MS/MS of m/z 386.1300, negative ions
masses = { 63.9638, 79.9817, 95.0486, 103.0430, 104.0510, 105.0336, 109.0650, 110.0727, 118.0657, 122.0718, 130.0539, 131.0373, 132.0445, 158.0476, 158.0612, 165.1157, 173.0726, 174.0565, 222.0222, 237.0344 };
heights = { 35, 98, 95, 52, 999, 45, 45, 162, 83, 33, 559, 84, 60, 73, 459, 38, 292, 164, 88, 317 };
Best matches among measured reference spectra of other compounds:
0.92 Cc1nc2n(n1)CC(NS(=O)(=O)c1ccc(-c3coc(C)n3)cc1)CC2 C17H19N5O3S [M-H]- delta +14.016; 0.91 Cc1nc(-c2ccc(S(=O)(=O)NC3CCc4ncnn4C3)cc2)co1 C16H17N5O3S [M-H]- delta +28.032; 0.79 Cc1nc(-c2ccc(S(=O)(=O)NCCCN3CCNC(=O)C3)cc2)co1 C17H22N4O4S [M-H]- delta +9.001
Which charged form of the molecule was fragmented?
[M-H]-
What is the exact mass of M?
387.1365
Candidate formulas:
C13H24F2N3O6P (+0.5 ppm), C18H21N5O3S (+2.0 ppm), C21H17F4N3 (+3.7 ppm), C16H20F3N5OS (+8.3 ppm); 112 CHNOPSFCl formulas within 10 ppm
Chemical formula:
C18H21N5O3S
Peak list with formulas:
222.0222 C10H8NO3S-; 158.0612 C10H8NO-; 118.0657 C8H8N-; 110.0727 C5H8N3-; 79.9817 H2NO2S-
functional_groups:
sulfonamide; benzene ring
Annotation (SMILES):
C1C(NS(=O)(=O)c2ccc(-c3coc(C)n3)cc2)CCc2nc(CC)nn21
Instrument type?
Bruker timsTOF Pro 2
Collision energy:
60 eV
CCS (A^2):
202.1
